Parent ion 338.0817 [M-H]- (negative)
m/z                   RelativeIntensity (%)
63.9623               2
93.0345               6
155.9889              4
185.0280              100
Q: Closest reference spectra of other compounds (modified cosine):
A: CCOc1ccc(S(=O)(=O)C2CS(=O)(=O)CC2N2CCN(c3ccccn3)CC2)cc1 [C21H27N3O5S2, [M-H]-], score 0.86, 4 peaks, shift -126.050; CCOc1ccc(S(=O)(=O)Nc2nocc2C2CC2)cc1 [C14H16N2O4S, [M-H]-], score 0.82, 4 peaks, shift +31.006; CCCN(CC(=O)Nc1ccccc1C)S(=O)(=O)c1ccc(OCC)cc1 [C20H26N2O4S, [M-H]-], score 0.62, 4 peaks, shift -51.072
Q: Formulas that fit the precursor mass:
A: C14H17N3O5S (+0.3 ppm), C11H21ClF3NO3S (+2.1 ppm), C17H13F4NO2 (+2.2 ppm); 45 CHNOPSFCl formulas within 5 ppm
Q: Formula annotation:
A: C14H17N3O5S
Q: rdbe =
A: 8
Q: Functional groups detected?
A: carboxylic acid; sulfonamide; benzene ring; pyrazole
Q: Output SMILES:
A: c1c(C(NS(=O)(=O)c2ccc(OCC)cc2)C(=O)O)cnn1C
Q: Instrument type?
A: Orbitrap ID-X
Q: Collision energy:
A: NCE 30
